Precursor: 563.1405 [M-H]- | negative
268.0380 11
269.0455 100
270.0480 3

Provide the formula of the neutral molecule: C26H28O14
Molecule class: Phenylpropanoids and polyketides > Flavonoids > Flavonoid glycosides
Connectivity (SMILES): OCC1(O)COC(OC2C(Oc3cc(O)c4c(=O)cc(-c5ccc(O)cc5)oc4c3)OC(CO)C(O)C2O)C1O
Name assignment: apiin
Instrument: Orbitrap ID-X
Collision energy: NCE 60
